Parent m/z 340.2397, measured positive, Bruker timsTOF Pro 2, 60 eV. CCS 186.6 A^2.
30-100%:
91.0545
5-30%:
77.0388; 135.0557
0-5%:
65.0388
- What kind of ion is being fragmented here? [M+H]+
- Formula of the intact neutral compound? C21H29N3O
- What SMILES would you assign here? CC(C)N(Cc1ccccc1)C(=O)c1cc(C2CC2)n(C(C)(C)C)n1
